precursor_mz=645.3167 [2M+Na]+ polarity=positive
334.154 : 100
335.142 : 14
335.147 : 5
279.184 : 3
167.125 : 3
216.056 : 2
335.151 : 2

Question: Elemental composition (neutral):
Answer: C18H21N3O2
Question: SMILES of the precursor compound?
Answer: c1ccc(-c2nnc(CNC3C4CCOC4C34CCC4)o2)cc1
Question: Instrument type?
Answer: Bruker timsTOF Pro 2
Question: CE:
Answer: stepped 20/40/60 eV
Question: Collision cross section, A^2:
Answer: 261.3
